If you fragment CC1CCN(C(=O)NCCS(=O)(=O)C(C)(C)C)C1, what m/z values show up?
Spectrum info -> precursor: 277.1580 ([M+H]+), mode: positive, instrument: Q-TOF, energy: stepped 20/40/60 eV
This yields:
• 69.0702   15 C5H9+
• 74.0241   2
• 83.0495   7 C5H7O+
• 84.0811   5 C5H10N+
• 86.0967   29 C5H12N+
• 92.0169   9 C2H6NOS+
• 112.0765   67 C6H10NO+
• 130.0870   49
• 141.1034   5 C7H13N2O+
• 155.1185   2 C8H15N2O+
• 203.0854   24 C8H15N2O2S+
• 221.0961   100 C8H17N2O3S+
• 223.0927   7
• 277.1582   38 C12H25N2O3S+
Ion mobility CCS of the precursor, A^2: 163.7
